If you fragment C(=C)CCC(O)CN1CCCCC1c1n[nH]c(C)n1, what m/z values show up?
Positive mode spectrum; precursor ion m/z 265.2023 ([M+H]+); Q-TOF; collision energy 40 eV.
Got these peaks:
182.1545 100 C11H20NO+
84.0808 40 C5H10N+
122.0968 10 C8H12N+
164.1438 6 C11H18N+
84.0556 6 C3H6N3+
150.1032 6 C8H12N3+
98.0969 4 C6H12N+
82.0651 3 C5H8N+
CCS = 163.8
